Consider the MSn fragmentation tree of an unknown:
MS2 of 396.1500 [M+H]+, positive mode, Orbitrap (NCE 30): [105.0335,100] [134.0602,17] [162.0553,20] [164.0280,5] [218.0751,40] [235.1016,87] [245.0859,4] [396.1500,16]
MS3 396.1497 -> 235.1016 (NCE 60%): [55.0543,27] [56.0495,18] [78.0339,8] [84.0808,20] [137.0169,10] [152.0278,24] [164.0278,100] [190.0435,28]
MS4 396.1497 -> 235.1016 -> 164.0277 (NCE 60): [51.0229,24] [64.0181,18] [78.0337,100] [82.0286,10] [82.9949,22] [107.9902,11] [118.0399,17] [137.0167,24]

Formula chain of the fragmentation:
C20H22N5O2S+ -(C9H7NO2)-> C11H15N4S+ -(C4H9N)-> C7H6N3S+
FORMULA	C20H21N5O2S
SMILES	N(CC(=O)NC1CCN(c2nc3cccnc3s2)CC1)C(=O)c1ccccc1
